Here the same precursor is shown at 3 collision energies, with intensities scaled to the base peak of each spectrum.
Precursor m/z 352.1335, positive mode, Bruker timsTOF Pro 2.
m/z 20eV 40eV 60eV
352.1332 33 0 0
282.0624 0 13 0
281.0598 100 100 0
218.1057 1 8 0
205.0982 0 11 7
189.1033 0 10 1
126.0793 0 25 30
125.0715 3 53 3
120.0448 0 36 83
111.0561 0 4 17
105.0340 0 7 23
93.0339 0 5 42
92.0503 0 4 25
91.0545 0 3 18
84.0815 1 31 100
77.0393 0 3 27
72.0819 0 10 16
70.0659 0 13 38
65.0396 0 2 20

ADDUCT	[M+H]+
FRAGMENTS	281.0598 C12H13N2O4S+; 205.0982 C11H13N2O2+; 189.1033 C11H13N2O+; 126.0793 C6H10N2O+; 125.0715 C6H9N2O+; 111.0561 C5H7N2O+; 105.0340 C7H5O+; 93.0339 C6H5O+
FORMULA	C16H21N3O4S
SMILES	C(Oc1ccccc1S(=O)(=O)N1CCCC1)c1nnc(C(C)C)o1
NAME	2-(propan-2-yl)-5-{[2-(pyrrolidine-1-sulfonyl)phenoxy]methyl}-1,3,4-oxadiazole
